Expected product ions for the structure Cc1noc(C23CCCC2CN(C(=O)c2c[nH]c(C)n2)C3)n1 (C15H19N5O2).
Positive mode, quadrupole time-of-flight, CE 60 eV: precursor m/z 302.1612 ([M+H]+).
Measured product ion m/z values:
109.040	100
81.045	22
81.071	6
110.097	4
165.103	3
79.055	3
